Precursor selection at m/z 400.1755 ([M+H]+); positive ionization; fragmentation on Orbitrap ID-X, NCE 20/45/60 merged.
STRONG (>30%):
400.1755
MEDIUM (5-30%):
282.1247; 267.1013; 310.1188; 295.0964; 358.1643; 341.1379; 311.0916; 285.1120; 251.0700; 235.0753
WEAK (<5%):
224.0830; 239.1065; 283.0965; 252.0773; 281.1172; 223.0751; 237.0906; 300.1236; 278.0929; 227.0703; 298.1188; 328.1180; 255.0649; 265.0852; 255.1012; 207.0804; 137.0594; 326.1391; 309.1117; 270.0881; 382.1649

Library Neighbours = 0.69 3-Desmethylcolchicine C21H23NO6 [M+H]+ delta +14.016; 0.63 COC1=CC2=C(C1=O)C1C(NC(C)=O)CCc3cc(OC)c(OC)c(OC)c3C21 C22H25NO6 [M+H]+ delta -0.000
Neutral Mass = 399.1682
Formula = C22H25NO6
Fragments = 358.1643 C20H24NO5+; 341.1379 C20H21O5+; 311.0916 C18H15O5+; 310.1188 C19H18O4+; 295.0964 C18H15O4+; 285.1120 C17H17O4+; 282.1247 C18H18O3+; 267.1013 C17H15O3+
Neutral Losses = C2H2O (ketene) to 358.1643
Class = Hydrocarbon derivatives > Tropones
Np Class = Alkaloids > Tyrosine alkaloids
Smiles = COc1cc2c(c(OC)c1OC)-c1ccc(OC)c(=O)cc1C(NC(C)=O)CC2
Name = colchicine
Reported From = Colchicum autumnale, Colchicum speciosum, Colchicum ritchii and others
